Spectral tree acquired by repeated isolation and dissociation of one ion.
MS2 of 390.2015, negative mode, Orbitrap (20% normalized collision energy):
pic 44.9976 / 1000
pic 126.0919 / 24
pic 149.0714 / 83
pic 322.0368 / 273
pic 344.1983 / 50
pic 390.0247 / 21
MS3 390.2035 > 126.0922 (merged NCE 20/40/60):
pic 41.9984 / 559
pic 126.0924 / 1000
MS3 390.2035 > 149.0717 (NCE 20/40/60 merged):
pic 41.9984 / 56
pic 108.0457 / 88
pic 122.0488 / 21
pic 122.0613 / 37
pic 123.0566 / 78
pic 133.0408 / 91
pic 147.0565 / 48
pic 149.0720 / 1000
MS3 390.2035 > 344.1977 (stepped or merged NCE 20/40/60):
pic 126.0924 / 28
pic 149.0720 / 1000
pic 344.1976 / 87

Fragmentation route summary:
C20H28N3O5- -(C13H16N2O4)-> C7H12NO-
C20H28N3O5- -(C12H19NO4)-> C8H9N2O-
C20H28N3O5- -(CH2O2)-> C19H26N3O3-
ADDUCT: [M+HCOO]-
FORMULA: C19H27N3O3
SMILES: Cc1cnc2c(c1)N(C(=O)CC(C)NC(=O)C1CCCCC1)CCO2
